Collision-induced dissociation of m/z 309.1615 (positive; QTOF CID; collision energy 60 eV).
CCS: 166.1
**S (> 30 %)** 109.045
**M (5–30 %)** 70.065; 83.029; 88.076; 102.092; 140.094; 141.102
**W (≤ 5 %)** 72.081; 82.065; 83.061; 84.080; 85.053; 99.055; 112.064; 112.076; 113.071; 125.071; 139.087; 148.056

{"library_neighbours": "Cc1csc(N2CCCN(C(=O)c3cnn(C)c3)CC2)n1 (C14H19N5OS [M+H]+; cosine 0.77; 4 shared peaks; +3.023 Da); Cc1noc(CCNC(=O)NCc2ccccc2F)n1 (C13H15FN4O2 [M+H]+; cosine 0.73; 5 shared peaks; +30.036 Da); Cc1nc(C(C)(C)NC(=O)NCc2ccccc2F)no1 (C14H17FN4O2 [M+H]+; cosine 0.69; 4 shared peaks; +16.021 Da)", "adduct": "[M+H]+", "candidate_formulas": "C16H21FN2O3 (+2.0 ppm), C16H24N2O2S (-5.3 ppm), C19H20N2O2 (+5.7 ppm), C14H18F2N6 (-6.1 ppm), C9H18F2N8O2 (+7.0 ppm); 27 CHNOPSFCl formulas within 10 ppm", "formula": "C16H21FN2O3", "fragments": "109.045 C7H6F+, 102.092 C5H12NO+, 70.065 C4H8N+", "groups": "amide, lactam, methoxy, benzene ring, aryl fluoride", "smiles": "c1cc(CC(=O)N2CCCN(CCOC)C(=O)C2)ccc1F"}
